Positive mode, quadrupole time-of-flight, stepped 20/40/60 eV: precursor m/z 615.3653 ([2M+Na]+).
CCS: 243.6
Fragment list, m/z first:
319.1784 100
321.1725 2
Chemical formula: C19H24N2O
Which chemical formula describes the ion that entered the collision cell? C38H48N4NaO2+
